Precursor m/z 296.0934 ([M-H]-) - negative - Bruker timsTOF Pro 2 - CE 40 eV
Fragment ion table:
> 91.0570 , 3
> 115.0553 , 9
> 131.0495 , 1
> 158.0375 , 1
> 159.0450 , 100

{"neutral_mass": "297.1001", "formula": "C17H15NO4", "smiles": "Cc1ccc2oc(C(=O)NC(C)c3ccco3)cc(=O)c2c1"}
